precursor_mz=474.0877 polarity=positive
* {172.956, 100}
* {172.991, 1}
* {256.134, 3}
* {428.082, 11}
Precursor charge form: [M+H]+. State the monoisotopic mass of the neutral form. 473.0797. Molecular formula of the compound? C24H21Cl2NO5. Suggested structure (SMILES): COc1cccc(OC)c1-c1ccc(CC(NC(=O)c2c(Cl)cccc2Cl)C(=O)O)cc1. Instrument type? Orbitrap ID-X. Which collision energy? stepped or merged NCE 15/20/60.
